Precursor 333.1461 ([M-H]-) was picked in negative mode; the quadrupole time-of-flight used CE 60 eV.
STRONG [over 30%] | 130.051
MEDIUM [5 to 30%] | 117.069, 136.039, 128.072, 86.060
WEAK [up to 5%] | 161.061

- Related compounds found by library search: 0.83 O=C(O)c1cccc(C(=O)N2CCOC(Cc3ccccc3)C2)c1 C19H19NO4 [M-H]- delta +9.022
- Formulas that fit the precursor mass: C17H28ClFOS (+0.1 ppm), C18H26N2S2 (-1.1 ppm), C17H22N2O5 (+1.5 ppm), C15H27O6P (-3.4 ppm), C13H23F5N2S (+9.5 ppm); 48 CHNOPSFCl formulas within 10 ppm
- Composition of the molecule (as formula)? C17H22N2O5
- Report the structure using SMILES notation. CC(=O)NC(CC(=O)N1CCOCC1C(=O)O)c1ccc(C)cc1
